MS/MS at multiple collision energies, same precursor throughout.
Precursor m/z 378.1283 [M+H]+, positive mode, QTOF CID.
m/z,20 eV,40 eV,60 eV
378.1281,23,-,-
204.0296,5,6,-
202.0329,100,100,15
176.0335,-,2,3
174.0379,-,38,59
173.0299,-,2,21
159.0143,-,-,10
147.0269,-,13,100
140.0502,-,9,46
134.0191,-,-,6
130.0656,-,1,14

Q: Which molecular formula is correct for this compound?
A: C21H19N3O2S
Q: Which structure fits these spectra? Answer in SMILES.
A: Cc1nc(-c2cccs2)ccc1C(=O)Nc1ccccc1N1CCCC1=O
